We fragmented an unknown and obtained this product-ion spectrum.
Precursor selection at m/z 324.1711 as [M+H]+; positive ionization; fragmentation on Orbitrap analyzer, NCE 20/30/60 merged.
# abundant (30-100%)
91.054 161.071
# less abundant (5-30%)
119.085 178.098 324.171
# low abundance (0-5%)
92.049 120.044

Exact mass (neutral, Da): 323.1634. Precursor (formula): C19H22N3O2+. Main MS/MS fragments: 178.098 C9H12N3O+, 161.071 C9H9N2O+, 119.085 C9H11+, 91.054 C7H7+. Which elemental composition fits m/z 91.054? C7H7+. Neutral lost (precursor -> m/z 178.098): C10H10O. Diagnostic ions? 91.054 = benzyl/tropylium. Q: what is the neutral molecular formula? C19H21N3O2. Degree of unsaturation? 11. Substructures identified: amide; benzene ring; furan; pyrazole. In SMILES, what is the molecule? CCC(C(=O)NCc1cc(-c2ccco2)n(C)n1)c1ccccc1.
